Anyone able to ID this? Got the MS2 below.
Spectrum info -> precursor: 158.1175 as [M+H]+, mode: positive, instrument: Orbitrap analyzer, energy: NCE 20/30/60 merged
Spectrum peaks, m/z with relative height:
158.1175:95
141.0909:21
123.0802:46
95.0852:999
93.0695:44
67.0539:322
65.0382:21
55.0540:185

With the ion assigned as [M+H]+, the free molecule has mass 158.1175 - 1.0073 = 157.1102.
Within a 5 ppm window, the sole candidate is C8H15NO2 (error -0.4 ppm, RDBE 2).
Formulas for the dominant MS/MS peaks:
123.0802 C8H11O+, loss of H5NO
95.0852 C7H11+, loss of CH5NO2
93.0695 C7H9+, loss of CH7NO2
67.0539 C5H7+, loss of C3H9NO2
55.0540 C4H7+, loss of C4H9NO2
Identity: tranexamic acid, C8H15NO2, structure NCC1CCC(C(=O)O)CC1.
Exact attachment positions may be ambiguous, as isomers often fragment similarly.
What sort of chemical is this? Carboxylic acids and derivatives / Amino acids, peptides, and analogues
